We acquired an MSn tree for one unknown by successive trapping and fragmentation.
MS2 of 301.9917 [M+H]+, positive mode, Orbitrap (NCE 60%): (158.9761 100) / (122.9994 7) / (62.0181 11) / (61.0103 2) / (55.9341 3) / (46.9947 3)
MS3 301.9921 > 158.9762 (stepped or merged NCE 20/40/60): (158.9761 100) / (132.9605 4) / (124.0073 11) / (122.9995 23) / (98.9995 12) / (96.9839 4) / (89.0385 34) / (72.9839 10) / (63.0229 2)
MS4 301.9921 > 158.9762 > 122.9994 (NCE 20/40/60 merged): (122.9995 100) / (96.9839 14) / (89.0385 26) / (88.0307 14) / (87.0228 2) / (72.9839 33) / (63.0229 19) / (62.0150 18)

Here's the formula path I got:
C11H10Cl2N3OS+ -(C4H5N3OS)-> C7H5Cl2+ -(ClH)-> C7H4Cl+
{"formula": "C11H9Cl2N3OS", "smiles": "Cc1n[nH]c(SCc2ccc(Cl)cc2Cl)nc1=O"}
